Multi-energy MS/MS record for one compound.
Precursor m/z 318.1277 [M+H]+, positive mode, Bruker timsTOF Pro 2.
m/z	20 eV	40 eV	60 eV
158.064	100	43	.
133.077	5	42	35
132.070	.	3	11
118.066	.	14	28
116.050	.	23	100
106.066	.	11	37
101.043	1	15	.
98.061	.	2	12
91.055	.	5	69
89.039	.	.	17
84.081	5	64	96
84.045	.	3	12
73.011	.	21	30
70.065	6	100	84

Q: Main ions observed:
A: 158.064 C7H12NOS+, 133.077 C8H9N2+, 98.061 C5H8NO+, 91.055 C7H7+, 89.039 C7H5+, 84.081 C5H10N+, 84.045 C4H6NO+, 73.011 C3H5S+
Q: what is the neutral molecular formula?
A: C16H19N3O2S
Q: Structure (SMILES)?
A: C=CCNC(=O)C(C)SCc1nc(-c2ccccc2C)no1
Q: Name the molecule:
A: 2-({[3-(2-methylphenyl)-1,2,4-oxadiazol-5-yl]methyl}sulfanyl)-N-(prop-2-en-1-yl)propanamide
